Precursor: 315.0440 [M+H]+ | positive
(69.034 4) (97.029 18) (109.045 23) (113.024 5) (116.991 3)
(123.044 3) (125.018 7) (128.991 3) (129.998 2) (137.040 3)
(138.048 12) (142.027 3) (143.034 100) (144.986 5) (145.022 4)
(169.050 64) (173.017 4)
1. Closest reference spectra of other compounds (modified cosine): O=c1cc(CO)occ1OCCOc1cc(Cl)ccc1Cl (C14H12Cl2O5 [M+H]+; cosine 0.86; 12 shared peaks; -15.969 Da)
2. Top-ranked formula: C14H12ClFO5
3. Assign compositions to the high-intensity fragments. 173.017 C8H7ClFO+, 169.050 C8H9O4+, 145.022 C7H7ClF+, 144.986 C6H3ClFO+, 143.034 C6H7O4+, 138.048 C8H7FO+, 109.045 C7H6F+, 69.034 C4H5O+
4. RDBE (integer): 8
5. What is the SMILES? O=c1cc(CO)occ1OCCOc1ccc(F)cc1Cl
6. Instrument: Bruker timsTOF Pro 2
7. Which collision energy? 40 eV
8. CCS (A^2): 166.9
